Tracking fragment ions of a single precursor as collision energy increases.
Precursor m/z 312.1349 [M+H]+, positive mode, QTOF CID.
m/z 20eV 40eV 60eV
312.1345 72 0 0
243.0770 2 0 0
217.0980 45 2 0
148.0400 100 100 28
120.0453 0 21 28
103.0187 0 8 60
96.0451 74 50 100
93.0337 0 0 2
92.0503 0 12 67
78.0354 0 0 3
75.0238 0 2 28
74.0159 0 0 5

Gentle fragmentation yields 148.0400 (C8H6NO2+) as the main ion, while stronger fragmentation makes 96.0451 (C5H6NO+) the main ion.
For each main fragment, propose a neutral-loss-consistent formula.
217.0980 C12H13N2O2+, 148.0400 C8H6NO2+, 120.0453 C7H6NO+, 103.0187 C7H3O+, 96.0451 C5H6NO+, 92.0503 C6H6N+, 75.0238 C6H3+
Neutral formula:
C17H17N3O3
SMILES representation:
c1cc(C(N)=O)cc(C(=O)N2CCC(Oc3ccncc3)C2)c1
